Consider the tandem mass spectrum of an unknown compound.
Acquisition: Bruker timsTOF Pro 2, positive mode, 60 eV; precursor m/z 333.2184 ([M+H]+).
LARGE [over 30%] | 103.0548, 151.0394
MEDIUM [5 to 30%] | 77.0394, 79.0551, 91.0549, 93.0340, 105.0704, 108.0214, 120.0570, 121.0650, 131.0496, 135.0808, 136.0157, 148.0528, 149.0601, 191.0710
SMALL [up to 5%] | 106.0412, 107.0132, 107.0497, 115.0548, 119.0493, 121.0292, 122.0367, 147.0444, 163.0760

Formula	C19H28N2O3
Smiles	COc1cc(OC2CC2)ccc1C(=O)N(C)C1CCN(C(C)C)C1
